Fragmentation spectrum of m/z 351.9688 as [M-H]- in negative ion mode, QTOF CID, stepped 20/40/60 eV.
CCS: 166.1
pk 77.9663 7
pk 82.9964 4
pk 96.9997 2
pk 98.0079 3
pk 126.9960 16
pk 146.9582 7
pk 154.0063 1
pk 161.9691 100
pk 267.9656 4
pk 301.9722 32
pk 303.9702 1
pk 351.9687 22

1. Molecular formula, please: C12H10ClF2NO3S2
2. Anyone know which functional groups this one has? sulfonamide, benzene ring, thiophene, aryl chloride
3. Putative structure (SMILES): O=S(=O)(NCc1cc(Cl)ccc1OC(F)F)c1ccsc1
4. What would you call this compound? N-{[5-chloro-2-(difluoromethoxy)phenyl]methyl}thiophene-3-sulfonamide
